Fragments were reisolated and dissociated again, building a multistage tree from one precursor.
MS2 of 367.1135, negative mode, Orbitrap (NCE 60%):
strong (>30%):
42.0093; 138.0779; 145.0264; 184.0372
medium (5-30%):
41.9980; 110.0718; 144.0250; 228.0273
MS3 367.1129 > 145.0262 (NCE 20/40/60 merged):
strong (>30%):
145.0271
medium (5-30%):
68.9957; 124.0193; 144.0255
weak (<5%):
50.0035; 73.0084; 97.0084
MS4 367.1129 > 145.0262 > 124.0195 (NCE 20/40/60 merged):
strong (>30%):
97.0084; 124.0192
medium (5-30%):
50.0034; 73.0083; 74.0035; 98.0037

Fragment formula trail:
C15H14F3N6O2- -(C10H13F3O2)-> C5HN6-
adduct	[M-H]-
formula	C15H15F3N6O2
smiles	O=C(NCC(=O)N1CCCC1c1nn[nH]n1)c1ccc(C(F)(F)F)cc1
